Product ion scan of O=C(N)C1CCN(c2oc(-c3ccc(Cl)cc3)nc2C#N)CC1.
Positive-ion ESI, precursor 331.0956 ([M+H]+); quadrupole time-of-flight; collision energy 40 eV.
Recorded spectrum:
strong (over 30%): [138.9950]
medium (5 to 30%): [82.0653 [C5H8N+]	111.0000 [C6H4Cl+]	112.0760 [C6H10NO+]	121.0767	175.0066 [C9H4ClN2+]	203.0013 [C10H4ClN2O+]	258.0799 [C14H13ClN3+]	286.0734 [C15H13ClN3O+]]
weak (up to 5%): [84.0809 [C5H10N+]	110.0604 [C6H8NO+]]
Collision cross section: 180.4
